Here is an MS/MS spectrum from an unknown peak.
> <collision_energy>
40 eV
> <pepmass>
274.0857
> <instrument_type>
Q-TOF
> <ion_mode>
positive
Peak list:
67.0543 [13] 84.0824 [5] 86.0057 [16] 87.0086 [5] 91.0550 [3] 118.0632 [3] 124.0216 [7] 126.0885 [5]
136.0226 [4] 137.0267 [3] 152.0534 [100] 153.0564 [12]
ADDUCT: [M+Na]+
FORMULA: C13H14FNO3
SMILES: CC(=O)Nc1ccc(F)c(C(=O)OCC2CC2)c1
NAME: cyclopropylmethyl 5-acetamido-2-fluorobenzoate
